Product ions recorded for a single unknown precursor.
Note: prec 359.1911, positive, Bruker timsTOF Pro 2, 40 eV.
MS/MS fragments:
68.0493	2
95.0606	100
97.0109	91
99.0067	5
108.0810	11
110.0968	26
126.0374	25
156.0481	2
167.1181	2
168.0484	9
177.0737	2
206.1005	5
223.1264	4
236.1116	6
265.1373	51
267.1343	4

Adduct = [M+H]+
Formula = C19H26N4OS
Smiles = CC(=O)N(Cc1ccsc1)C1CC12CCN(Cc1c[nH]nc1C)CC2
